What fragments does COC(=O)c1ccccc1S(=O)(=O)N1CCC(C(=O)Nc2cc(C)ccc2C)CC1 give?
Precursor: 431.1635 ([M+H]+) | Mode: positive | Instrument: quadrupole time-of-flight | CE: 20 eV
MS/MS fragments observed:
strong (>30%): 399.138 310.076 199.007
medium (5-30%): 431.165 401.138 381.125 282.079 278.048 250.054 215.154 122.096
weak (<5%): 201.003
